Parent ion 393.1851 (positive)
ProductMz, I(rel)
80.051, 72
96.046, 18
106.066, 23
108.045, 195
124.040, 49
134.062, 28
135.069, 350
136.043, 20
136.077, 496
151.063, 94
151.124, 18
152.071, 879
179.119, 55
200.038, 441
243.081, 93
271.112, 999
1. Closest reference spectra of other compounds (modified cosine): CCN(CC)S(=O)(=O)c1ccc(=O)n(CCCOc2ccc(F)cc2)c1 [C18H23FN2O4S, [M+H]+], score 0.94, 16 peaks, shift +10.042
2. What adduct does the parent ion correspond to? [M+H]+
3. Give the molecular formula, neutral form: C20H28N2O4S
4. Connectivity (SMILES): CCN(CC)S(=O)(=O)c1ccc(=O)n(CCCOc2cc(C)ccc2C)c1
5. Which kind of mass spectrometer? Bruker timsTOF Pro 2
6. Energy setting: 40 eV
7. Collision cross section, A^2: 199.8
